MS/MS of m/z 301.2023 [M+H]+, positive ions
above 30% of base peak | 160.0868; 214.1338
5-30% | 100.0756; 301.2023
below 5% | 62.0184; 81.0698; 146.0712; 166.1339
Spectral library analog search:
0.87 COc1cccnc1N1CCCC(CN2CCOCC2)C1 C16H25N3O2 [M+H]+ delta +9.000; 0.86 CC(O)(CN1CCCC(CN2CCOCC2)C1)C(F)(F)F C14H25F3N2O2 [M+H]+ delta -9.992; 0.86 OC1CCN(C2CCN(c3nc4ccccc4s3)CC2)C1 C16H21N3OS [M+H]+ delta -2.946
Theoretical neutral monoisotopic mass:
300.1950
Formula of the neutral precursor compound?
C17H24N4O
Q: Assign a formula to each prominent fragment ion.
214.1338 C13H16N3+; 160.0868 C9H10N3+; 100.0756 C5H10NO+
Assigned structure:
Cc1nc(N2CCCC(CN3CCOCC3)C2)ccc1C#N
Which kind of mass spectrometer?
Orbitrap ID-X
Energy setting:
30% (normalized)
